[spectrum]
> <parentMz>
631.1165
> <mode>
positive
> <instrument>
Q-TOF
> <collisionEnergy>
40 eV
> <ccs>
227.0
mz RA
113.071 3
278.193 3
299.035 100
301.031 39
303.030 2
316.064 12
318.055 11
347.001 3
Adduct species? [2M+H]+. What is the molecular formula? C13H15Cl2N3O2. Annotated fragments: 299.035 C13H13Cl2N2O2+, 113.071 C5H9N2O+. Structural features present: amide, urea, benzene ring, pyrrolidine, aryl chloride. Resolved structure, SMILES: NC(=O)N1CCC(NC(=O)Cc2cccc(Cl)c2Cl)C1.
